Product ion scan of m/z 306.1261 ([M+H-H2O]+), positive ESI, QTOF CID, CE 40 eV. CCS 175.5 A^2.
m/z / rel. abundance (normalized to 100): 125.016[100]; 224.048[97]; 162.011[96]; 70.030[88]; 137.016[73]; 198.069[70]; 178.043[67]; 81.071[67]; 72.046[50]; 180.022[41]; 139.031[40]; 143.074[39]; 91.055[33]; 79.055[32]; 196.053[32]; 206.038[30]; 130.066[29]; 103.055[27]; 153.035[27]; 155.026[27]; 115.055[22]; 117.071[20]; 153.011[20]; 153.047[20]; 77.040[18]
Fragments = 224.048 C11H11ClNO2+, 162.011 C9H5ClN+, 125.016 C7H6Cl+
Diagnostic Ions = 125.016 = chlorobenzyl
Formula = C17H22ClNO3
Groups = amide; alcohol; benzene ring; morpholine; aryl chloride
Smiles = CC(O)(CC(=O)N1CCOC(c2ccc(Cl)cc2)C1)C1CC1
